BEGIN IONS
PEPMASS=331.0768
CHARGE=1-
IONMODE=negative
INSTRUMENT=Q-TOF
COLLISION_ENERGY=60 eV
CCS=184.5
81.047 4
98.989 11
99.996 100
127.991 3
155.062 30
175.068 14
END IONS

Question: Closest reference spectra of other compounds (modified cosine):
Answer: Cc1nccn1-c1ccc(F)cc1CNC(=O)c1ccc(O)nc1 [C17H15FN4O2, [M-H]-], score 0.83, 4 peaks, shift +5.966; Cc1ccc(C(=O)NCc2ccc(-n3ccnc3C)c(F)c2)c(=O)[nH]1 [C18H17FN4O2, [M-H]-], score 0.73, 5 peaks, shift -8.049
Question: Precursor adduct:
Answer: [M-H]-
Question: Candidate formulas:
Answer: C16H14ClFN4O (+0.2 ppm), C15H14FN4O2P (+0.7 ppm), C11H19F2O7P (+1.3 ppm), C15H18ClFO5 (+4.2 ppm); 89 CHNOPSFCl formulas within 10 ppm
Question: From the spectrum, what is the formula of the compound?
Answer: C16H14ClFN4O
Question: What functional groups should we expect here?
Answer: amide, benzene ring, imidazole, aryl fluoride, aryl chloride
Question: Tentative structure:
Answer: Cc1nccn1-c1ccc(CNC(=O)c2cc(Cl)c[nH]2)cc1F
